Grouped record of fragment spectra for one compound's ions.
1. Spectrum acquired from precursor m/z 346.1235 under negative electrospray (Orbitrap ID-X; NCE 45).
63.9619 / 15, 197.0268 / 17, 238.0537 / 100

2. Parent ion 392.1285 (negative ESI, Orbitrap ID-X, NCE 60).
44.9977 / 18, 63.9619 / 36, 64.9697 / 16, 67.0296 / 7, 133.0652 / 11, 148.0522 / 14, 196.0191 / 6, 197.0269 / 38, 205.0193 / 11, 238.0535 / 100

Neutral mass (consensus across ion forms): 347.1308 from 346.1235 as [M-H]-, 347.1303 from 392.1285 as [M+HCOO]-
formula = C17H21N3O3S
fragments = from the [M-H]- precursor, 238.0537 C11H12NO3S-, 197.0268 C9H9O3S-, 63.9619 O2S-
smiles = CC1Cc2cc(S(=O)(=O)NC3CC(Cn4cccn4)C3)ccc2O1
